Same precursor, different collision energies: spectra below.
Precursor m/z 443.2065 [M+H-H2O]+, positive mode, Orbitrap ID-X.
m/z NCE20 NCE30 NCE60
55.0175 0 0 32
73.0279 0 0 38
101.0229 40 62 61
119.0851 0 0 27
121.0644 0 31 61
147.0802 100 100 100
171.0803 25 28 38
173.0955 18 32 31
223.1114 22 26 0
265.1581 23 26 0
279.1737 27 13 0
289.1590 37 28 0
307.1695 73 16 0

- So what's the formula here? C25H32O8
- Chemotaxonomic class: Lipids and lipid-like molecules > Steroids and steroid derivatives > Pregnane steroids
- Structure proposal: CC12C=CC(=O)C=C1CCC1C2C(O)CC2(C)C1CCC2(O)C(=O)COC(=O)CCC(=O)O
- Annotated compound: Prednisolone hemisuccinate
